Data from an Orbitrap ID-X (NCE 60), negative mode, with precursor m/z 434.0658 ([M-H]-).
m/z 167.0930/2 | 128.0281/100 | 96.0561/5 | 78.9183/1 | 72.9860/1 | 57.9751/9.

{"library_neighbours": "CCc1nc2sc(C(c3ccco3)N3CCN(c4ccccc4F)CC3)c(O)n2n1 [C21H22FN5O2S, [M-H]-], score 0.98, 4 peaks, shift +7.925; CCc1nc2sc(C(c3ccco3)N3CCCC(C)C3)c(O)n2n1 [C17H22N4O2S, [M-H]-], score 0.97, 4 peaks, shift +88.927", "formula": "C18H22BrN5OS", "smiles": "C(c1cccc(Br)c1)(c1sc2nc(CC)nn2c1O)N1CCN(C)CC1"}
